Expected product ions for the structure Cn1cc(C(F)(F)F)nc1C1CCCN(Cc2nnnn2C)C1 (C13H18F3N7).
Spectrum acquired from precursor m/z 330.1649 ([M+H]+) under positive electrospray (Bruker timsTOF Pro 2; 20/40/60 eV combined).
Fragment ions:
#MZ	relative abundance
246.123	100
177.064	36
157.058	13
330.165	8
203.080	6
96.081	6
163.052	2
Collision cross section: 167.2
